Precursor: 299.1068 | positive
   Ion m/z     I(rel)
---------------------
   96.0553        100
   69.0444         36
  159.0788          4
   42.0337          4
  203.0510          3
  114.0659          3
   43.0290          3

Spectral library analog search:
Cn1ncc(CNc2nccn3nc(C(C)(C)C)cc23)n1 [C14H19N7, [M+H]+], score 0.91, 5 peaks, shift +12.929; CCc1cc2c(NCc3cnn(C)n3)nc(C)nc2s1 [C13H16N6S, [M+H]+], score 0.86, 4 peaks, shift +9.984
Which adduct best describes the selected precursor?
[M+H]+
Monoisotopic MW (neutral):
298.1001
From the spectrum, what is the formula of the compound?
C14H14N6S
Write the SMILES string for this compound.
Cc1cc(SCc2cnn(C)n2)nc(-c2ccccn2)n1
Instrument:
Orbitrap ID-X
CE:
60% (normalized)
